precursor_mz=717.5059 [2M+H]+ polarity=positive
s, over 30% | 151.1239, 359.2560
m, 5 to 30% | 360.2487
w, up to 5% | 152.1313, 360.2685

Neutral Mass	358.2481
Formula	C19H30N6O
Fragments	359.2560 C19H31N6O+; 152.1313 C9H16N2+; 151.1239 C9H15N2+
Smiles	N1(C)C(=O)CC(CNCc2cn(C)nc2C(C)(C)C)C1c1nccn1C
Instrument	Bruker timsTOF Pro 2
Collision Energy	stepped 20/40/60 eV
